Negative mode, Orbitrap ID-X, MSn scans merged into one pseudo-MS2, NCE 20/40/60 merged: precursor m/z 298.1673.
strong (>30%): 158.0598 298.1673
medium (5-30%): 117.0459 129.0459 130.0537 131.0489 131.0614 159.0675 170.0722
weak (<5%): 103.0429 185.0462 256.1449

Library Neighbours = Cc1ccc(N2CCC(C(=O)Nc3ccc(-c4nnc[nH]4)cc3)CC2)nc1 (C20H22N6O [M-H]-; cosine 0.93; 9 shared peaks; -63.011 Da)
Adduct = [M-H]-
Candidate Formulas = C16H21N5O (-0.1 ppm), C11H21F4N5 (+4.2 ppm), C15H25NO5 (+4.4 ppm); 8 CHNOPSFCl formulas within 5 ppm
Formula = C16H21N5O
Fragments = 159.0675 C8H7N4-; 158.0598 C8H6N4-; 129.0459 C8H5N2-
Smiles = O=C(CCC1CCNCC1)Nc1ccc(-c2ncn[nH]2)cc1
Name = 3-(piperidin-4-yl)-N-[4-(4H-1,2,4-triazol-3-yl)phenyl]propanamide
